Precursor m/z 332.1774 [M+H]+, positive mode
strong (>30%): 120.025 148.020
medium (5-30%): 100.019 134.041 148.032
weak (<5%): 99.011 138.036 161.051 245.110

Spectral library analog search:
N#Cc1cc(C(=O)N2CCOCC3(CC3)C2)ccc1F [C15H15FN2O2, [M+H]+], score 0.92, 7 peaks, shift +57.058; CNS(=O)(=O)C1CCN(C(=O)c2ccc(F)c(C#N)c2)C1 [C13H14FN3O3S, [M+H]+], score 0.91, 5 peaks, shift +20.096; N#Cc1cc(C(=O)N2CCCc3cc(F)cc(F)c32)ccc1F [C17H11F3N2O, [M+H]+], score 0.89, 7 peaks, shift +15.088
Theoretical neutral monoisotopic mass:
331.1696
Formula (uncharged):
C18H22FN3O2
Proposed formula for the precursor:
C18H23FN3O2+
Characteristic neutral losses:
C4H9NO (morpholine) to 245.110
Which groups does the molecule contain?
amide; tertiary amine; nitrile; benzene ring; piperidine; morpholine; aryl fluoride
Enter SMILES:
N#Cc1cc(C(=O)N2CCCCC2CN2CCOCC2)ccc1F
Instrument:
Bruker timsTOF Pro 2
Which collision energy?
60 eV
CCS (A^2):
181.8
